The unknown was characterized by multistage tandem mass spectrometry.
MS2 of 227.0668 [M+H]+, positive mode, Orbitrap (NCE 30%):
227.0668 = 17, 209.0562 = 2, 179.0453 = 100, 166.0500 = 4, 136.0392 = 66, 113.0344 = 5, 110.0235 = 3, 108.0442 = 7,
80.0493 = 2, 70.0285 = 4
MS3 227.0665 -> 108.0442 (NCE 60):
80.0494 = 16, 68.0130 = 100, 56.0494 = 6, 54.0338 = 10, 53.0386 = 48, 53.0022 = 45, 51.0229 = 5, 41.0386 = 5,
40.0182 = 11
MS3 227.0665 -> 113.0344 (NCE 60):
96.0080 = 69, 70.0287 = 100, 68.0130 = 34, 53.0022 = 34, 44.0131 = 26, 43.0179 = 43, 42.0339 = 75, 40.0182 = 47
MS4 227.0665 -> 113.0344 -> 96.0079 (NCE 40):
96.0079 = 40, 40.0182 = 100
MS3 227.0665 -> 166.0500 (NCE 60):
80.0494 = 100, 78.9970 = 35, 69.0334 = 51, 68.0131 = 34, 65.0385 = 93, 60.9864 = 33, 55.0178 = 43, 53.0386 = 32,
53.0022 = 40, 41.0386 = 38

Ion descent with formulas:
C9H11N2O5+ -(C5H6O3)-> C4H5N2O2+ -(H3N)-> C4H2NO2+
C9H11N2O5+ -(CH3NO2)-> C8H8NO3+
{"formula": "C9H10N2O5", "smiles": "O=c1ccn2c(n1)OC1C(O)C(CO)OC12", "name": "(6S)-5-hydroxy-4-(hydroxymethyl)-3,7-dioxa-1,9-diazatricyclo(6.4.0.02,6)dodeca-8,11-dien-10-one"}
